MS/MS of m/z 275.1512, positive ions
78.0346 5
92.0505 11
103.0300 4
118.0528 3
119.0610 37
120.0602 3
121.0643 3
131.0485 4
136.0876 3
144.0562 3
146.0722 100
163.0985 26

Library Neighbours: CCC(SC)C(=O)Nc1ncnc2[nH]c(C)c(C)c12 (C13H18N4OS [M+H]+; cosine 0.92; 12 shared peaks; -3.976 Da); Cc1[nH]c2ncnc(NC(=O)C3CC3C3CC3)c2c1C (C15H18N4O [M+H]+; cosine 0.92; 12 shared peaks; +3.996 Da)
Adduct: [M+H]+
Formula: C14H18N4O2
Precursor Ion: C14H19N4O2+
Name: N-{5,6-dimethyl-7H-pyrrolo[2,3-d]pyrimidin-4-yl}oxane-3-carboxamide
Smiles: Cc1[nH]c2ncnc(NC(=O)C3CCCOC3)c2c1C
Instrument: Bruker timsTOF Pro 2
Collision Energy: 60 eV
